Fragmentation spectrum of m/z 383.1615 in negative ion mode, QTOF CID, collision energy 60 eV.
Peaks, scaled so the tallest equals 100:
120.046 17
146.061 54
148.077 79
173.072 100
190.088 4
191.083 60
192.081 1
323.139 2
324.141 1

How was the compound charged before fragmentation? [M-H]-. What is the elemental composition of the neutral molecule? C21H24N2O5. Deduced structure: COc1cccc(C(C)(CC(=O)O)NC(=O)c2cc3c([nH]c2=O)CCCC3)c1. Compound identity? 3-(3-methoxyphenyl)-3-[(2-oxo-1,2,5,6,7,8-hexahydroquinolin-3-yl)formamido]butanoic acid.
